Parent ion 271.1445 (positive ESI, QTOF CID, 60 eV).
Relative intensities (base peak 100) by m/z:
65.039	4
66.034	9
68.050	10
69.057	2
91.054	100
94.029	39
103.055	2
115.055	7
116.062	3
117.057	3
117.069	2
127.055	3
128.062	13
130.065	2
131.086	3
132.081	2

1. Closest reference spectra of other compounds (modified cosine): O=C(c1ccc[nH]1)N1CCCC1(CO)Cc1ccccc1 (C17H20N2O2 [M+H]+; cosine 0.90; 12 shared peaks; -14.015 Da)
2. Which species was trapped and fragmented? [M+H]+
3. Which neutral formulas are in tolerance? C9H18N8S (-1.1 ppm), C16H18N2O2 (+1.5 ppm), C13H22ClF3 (+3.7 ppm), C14H23O3P (-4.7 ppm), C11H18F4N2O (+6.3 ppm); 20 CHNOPSFCl formulas within 10 ppm
4. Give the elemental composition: C16H18N2O2
5. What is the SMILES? O=C(c1ccc[nH]1)N1CCC(CO)(c2ccccc2)C1
6. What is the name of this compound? [3-phenyl-1-(1H-pyrrole-2-carbonyl)pyrrolidin-3-yl]methanol
